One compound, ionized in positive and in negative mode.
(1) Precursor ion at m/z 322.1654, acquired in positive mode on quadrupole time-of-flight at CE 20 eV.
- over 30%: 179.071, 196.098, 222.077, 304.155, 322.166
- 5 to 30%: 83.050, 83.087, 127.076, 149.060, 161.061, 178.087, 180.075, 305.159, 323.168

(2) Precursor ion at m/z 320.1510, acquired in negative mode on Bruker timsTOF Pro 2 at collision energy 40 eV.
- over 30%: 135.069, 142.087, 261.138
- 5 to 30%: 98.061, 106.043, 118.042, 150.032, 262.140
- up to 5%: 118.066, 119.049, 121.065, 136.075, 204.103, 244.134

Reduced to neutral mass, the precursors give 321.1581 from 322.1654 as [M+H]+, 321.1583 from 320.1510 as [M-H]-.
1. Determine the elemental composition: C17H23NO5
2. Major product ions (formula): from the [M+H]+ precursor, 304.155 C17H22NO4+, 222.077 C11H12NO4+, 196.098 C10H14NO3+, 179.071 C10H11O3+, 83.050 C5H7O+
3. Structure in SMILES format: COc1cc(C(=O)O)ccc1CCNC(=O)C1CC(C)OC1C
